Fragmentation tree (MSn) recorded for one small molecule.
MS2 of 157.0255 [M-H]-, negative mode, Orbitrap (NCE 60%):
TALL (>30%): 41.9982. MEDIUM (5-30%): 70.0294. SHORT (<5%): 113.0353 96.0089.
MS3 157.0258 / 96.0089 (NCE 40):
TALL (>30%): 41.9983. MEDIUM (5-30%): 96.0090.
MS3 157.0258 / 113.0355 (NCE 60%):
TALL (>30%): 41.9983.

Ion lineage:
C5H5N2O4-, minus CH3NO2 gives C4H2NO2-
C5H5N2O4-, minus CO2 gives C4H5N2O2-
Proposed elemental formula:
C5H6N2O4
What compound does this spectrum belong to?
L-Dihydroorotic acid
Molecular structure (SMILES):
O=C1CC(C(=O)O)NC(=O)N1
